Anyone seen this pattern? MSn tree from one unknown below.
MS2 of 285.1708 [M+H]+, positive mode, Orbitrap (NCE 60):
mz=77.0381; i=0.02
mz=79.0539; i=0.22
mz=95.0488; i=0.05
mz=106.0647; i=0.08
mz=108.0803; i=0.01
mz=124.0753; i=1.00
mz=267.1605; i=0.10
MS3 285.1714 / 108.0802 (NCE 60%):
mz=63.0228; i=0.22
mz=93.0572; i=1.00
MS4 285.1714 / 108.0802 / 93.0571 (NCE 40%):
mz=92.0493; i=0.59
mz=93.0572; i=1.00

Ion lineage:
C16H21N4O+, minus C9H11N3O gives C7H10N+, minus CH3 gives C6H7N+
FORMULA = C16H20N4O
SMILES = CCc1ccnc(C(=O)Nc2cc(C3CCCC3)[nH]n2)c1
